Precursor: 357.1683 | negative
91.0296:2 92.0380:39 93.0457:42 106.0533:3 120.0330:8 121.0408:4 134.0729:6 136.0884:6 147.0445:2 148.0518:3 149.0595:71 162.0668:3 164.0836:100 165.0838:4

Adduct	[M-H]-
Neutral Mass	358.1753
Formula	C17H22N6O3
Fragments	164.0836 C8H10N3O-, 148.0518 C7H6N3O-, 136.0884 C7H10N3-, 134.0729 C7H8N3-, 121.0408 C6H5N2O-, 106.0533 C6H6N2-, 93.0457 C5H5N2-, 92.0380 C5H4N2-
Smiles	Cc1noc(C2CCCN(C(=O)Nc3ccnc(C(=O)N(C)C)c3)C2)n1
Instrument	Bruker timsTOF Pro 2
Collision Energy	60 eV
Ccs	197.8
